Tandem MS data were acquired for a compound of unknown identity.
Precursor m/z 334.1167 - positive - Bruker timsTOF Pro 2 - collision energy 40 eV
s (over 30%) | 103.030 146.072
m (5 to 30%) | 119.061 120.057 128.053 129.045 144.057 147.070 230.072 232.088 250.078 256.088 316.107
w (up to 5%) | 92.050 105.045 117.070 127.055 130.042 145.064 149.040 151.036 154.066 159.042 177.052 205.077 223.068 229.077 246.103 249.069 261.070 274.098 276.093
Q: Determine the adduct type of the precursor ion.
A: [M+H]+
Q: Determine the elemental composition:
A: C17H14F3N3O
Q: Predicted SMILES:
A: N#Cc1ccc(N2CCOC(c3ccccc3C(F)(F)F)C2)nc1
